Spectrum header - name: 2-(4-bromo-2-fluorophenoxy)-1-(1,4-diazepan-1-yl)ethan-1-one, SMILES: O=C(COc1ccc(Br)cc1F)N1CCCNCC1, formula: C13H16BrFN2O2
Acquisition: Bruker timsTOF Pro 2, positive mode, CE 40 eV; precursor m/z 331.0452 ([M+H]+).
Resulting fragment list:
strong (>30%): 99.069 82.066 83.074 202.951
medium (5-30%): 101.108 211.971 288.003 124.033 84.081 124.100 85.053 68.050 123.092 239.965
weak (<5%): 96.037 273.988
